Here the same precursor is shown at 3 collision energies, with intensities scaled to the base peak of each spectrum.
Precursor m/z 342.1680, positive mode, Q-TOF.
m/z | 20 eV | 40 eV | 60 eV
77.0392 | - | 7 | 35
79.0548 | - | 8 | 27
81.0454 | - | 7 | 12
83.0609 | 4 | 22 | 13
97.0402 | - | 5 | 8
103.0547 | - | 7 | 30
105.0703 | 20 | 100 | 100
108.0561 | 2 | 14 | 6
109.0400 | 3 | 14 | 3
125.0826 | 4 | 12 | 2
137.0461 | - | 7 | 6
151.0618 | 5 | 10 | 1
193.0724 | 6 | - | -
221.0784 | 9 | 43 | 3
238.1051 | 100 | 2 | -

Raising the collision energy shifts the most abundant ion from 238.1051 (C8H12N7O2+) to 105.0703 (C8H9+).
Adduct	[M+H]+
Fragments	238.1051 C8H12N7O2+; 221.0784 C8H9N6O2+; 151.0618 C6H7N4O+; 105.0703 C8H9+; 103.0547 C8H7+; 81.0454 C4H5N2+; 79.0548 C6H7+; 77.0392 C6H5+
Formula	C16H19N7O2
Smiles	Cc1nc(Cn2nnc(NC(=O)NC(C)c3ccccc3)c2C)no1
